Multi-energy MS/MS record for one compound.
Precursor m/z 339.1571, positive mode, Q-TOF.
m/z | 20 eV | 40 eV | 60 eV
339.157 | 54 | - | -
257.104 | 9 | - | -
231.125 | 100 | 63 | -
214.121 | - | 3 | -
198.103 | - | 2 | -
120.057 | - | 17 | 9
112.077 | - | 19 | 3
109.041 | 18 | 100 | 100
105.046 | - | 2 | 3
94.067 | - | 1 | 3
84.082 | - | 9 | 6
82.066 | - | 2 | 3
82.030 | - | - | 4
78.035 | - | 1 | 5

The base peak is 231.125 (C12H15N4O+) when the collision energy is low and 109.041 (C5H5N2O+) when it is high.
1. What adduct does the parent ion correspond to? [M+H]+
2. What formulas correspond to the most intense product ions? 231.125 C12H15N4O+; 120.057 C6H6N3+; 112.077 C6H10NO+; 109.041 C5H5N2O+
3. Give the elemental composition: C17H18N6O2
4. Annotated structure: Cc1[nH]ncc1C(=O)N1CCC(c2nc(-c3ccccn3)no2)CC1
